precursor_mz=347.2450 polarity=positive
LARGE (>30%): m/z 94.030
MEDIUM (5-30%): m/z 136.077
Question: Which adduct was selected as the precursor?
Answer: [M+H]+
Question: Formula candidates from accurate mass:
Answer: C19H30N4O2 (+2.4 ppm), C16H31F5N2 (-8.7 ppm), C17H29F3N4 (+9.5 ppm); 16 CHNOPSFCl formulas within 10 ppm
Question: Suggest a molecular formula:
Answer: C19H30N4O2
Question: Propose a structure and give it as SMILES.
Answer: CC(C)n1cccc1C(=O)N1CCN(C(=O)NC2CCCCC2)CC1
Question: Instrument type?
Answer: Bruker timsTOF Pro 2
Question: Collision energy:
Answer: 60 eV
Question: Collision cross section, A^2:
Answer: 182.4
